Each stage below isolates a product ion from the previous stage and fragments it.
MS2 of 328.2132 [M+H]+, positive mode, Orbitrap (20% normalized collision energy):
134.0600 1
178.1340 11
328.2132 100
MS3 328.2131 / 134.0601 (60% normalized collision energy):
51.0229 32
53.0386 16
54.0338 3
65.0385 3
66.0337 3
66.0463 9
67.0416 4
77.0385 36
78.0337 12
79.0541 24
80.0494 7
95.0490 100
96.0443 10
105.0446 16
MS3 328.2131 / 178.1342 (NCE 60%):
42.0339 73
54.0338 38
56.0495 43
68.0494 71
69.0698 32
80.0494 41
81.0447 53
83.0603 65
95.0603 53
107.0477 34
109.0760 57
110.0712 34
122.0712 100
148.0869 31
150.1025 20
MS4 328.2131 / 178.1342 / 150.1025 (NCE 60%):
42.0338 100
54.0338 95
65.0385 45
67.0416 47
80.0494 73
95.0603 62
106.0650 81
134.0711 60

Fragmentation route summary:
C18H26N5O+, minus C10H18N4 gives C8H8NO+
C18H26N5O+, minus C8H10N2O gives C10H16N3+, minus C2H4 gives C8H12N3+
FORMULA: C18H25N5O
SMILES: CCc1cncc(C(=O)NC2CCCN(c3cc(C)nn3C)C2)c1
